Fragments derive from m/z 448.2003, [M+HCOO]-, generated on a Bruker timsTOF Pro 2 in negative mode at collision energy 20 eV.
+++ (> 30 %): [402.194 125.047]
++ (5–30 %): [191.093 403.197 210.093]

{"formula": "C23H25N5O2", "neutral_losses": "CH2O2 (formic acid from the adduct) to 402.194", "smiles": "NC(=O)c1ncn(C2CCN(C(=O)C3CC3c3ccc4ccccc4c3)CC2)c1N"}
